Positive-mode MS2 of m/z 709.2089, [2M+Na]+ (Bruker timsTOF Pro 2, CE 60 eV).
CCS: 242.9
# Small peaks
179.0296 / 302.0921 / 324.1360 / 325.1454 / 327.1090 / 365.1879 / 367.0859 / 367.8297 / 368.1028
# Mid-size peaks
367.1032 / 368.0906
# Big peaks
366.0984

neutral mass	343.1090
formula	C15H21NO6S
fragments	366.0984 C15H21NNaO6S+
